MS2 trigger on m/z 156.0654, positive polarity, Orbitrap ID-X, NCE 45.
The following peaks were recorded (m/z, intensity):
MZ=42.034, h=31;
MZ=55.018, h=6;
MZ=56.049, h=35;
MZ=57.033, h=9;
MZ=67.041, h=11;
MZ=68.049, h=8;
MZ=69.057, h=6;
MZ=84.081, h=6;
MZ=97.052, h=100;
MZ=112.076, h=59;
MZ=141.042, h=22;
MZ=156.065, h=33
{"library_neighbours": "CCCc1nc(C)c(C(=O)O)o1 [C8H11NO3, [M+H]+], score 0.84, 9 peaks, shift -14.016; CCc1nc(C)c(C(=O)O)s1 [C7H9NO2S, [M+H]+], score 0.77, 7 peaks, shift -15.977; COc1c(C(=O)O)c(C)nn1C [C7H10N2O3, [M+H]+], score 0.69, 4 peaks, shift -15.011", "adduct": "[M+H]+", "formula": "C7H9NO3", "precursor_ion": "C7H10NO3+", "smiles": "CCc1nc(C)c(C(=O)O)o1"}
